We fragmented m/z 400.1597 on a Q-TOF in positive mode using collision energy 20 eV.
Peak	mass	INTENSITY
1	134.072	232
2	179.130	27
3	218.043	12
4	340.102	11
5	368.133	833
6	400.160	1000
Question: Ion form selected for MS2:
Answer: [M+H]+
Question: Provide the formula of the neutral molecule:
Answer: C17H20F3N5O3
Question: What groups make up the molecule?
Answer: amide, methoxy, pyridine, trifluoromethyl
Question: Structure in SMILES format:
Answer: c1(C(=O)NC2CCc3nc(COC)nn3C2)ccc(C(F)(F)F)nc1OCC
